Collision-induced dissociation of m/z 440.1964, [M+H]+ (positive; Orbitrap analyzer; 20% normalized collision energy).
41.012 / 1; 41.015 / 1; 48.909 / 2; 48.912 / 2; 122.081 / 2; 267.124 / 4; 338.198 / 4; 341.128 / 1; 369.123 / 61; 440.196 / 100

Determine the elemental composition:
C22H26ClN7O
DBE:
13
Putative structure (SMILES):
O=C(C1CCCN(c2ccc3[nH]c(C4(n5cc(Cl)cn5)CC4)nc3n2)C1)N1CCCC1
